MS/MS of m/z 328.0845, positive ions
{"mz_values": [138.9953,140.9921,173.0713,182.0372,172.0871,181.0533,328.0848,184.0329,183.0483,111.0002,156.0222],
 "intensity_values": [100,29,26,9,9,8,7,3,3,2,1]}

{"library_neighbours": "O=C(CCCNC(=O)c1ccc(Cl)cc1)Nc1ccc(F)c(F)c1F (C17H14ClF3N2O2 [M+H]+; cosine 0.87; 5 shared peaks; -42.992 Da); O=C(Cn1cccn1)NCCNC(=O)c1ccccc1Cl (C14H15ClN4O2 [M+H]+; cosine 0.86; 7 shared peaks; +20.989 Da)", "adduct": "[M+H]+", "candidate_formulas": "C17H14ClN3O2 (-0.7 ppm), C15H13ClF3N3 (+6.8 ppm), C12H14FN5O3S (-8.9 ppm); 69 CHNOPSFCl formulas within 10 ppm", "formula": "C17H14ClN3O2", "rdbe": "12", "smiles": "N#Cc1cccc(C(=O)NCCNC(=O)c2ccccc2Cl)c1", "name": "N-{2-[(2-chlorophenyl)formamido]ethyl}-3-cyanobenzamide", "instrument": "Bruker timsTOF Pro 2", "collision_energy": "20 eV", "ccs": "181.7"}
